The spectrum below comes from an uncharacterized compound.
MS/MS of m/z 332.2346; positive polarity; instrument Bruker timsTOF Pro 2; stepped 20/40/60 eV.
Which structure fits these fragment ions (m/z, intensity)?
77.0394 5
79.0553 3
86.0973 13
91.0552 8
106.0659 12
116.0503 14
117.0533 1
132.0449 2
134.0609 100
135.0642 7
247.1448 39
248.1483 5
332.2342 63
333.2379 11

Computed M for [M+H]+: 332.2346 - 1.0073 = 331.2273
Within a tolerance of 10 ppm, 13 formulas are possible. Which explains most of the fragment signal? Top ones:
C19H29N3O2 +4.1 ppm, 70%
C14H30ClN7 +6.6 ppm, 24%
C24H29N -8.1 ppm, 24%
C12H26FN9O +8.7 ppm, 35%
Fragment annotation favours C19H29N3O2, with a +4.1 ppm error and RDBE of 7.
Interpretation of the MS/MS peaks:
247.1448 C14H19N2O2+, loss of piperidine (C5H11N)
134.0609 C8H8NO+, loss of C11H22N2O
116.0503 C8H6N+, loss of C11H24N2O2
106.0659 C7H8N+, loss of C12H22N2O2
91.0552 C7H7+, loss of C12H23N3O2
86.0973 C5H12N+, loss of C14H18N2O2
79.0553 C6H7+, loss of C13H23N3O2
77.0394 C6H5+, loss of C13H25N3O2; phenyl
We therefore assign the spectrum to CNc1ccccc1C(=O)NCC1(N2CCCCC2)CCOCC1, a compound of formula C19H29N3O2.
